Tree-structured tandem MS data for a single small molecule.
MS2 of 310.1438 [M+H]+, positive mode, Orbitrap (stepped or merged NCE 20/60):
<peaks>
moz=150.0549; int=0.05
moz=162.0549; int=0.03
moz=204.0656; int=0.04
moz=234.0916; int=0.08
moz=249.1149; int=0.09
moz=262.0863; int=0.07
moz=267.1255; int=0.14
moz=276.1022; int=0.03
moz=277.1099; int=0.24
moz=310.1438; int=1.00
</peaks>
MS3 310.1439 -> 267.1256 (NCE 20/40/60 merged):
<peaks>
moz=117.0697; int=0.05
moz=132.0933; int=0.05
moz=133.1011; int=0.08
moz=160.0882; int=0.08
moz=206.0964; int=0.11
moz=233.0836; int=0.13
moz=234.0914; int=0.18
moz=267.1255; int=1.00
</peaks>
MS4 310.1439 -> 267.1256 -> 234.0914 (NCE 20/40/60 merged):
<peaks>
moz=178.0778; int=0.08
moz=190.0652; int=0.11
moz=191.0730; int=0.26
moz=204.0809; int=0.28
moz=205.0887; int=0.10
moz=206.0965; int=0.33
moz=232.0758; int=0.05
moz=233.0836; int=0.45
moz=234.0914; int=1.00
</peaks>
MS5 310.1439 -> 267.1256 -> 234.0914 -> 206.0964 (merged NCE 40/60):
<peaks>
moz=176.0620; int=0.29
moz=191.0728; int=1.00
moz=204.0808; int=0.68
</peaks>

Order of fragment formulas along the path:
C19H20NO3+ -(C2H3O)-> C17H17NO2+ -(CH5O)-> C16H12NO+ -(CO)-> C15H12N+
1. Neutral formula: C19H19NO3
2. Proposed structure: COc1ccc2c(=O)c(-c3c(C)cc(C)cc3C)c(O)[nH]c2c1
